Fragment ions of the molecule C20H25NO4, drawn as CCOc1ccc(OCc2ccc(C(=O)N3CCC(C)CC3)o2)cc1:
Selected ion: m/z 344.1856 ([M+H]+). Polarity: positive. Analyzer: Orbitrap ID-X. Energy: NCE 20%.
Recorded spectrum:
<mzs>344.1852 207.1254 206.1176 178.1226 81.0333</mzs>
<intensities>18 28 100 8 9</intensities>
<ion>"C20H26NO4+" "C12H17NO2+" "C12H16NO2+" "C11H16NO+" "C5H5O+"</ion>
